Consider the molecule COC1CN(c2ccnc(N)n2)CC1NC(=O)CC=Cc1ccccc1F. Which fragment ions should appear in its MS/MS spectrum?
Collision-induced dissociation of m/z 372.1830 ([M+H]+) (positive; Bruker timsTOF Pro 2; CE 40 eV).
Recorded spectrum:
[94.041] 0.03
[111.067] 0.06
[115.055] 0.07
[123.067] 0.21
[133.045] 0.03 <C9H6F+>
[135.062] 0.65 <C9H8F+>
[144.056] 0.05 <C8H6N3+>
[145.046] 0.03 <C10H6F+>
[152.094] 0.06 <C6H10N5+>
[161.083] 0.84 <C8H9N4+>
[163.056] 0.05 <C10H8FO+>
[163.098] 0.14 <C8H11N4+>
[167.093] 0.03 <C7H11N4O+>
[176.092] 0.03
[178.086] 0.03
[178.109] 0.09
[193.109] 0.48
[210.136] 1.00
[236.115] 0.03 <C10H14N5O2+>
[372.184] 0.33 <C19H23FN5O2+>
